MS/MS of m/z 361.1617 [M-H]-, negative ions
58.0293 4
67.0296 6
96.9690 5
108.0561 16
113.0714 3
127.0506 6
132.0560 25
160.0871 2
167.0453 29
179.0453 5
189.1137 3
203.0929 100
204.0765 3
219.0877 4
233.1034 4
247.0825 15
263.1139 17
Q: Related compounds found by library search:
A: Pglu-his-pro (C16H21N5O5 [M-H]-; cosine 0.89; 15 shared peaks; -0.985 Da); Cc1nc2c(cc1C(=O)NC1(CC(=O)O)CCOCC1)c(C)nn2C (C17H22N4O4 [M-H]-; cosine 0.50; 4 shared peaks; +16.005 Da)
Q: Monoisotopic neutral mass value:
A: 362.1703
Q: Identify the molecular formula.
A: C16H22N6O4
Q: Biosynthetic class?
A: Amino acids and Peptides; Small peptides
Q: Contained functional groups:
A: amide; lactam; pyrrolidine; imidazole
Q: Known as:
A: protirelin
Q: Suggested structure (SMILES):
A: O=C(N)C1CCCN1C(=O)C(Cc1cnc[nH]1)NC(=O)C1CCC(=O)N1
Q: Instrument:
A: Orbitrap ID-X
Q: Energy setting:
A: 30% (normalized)
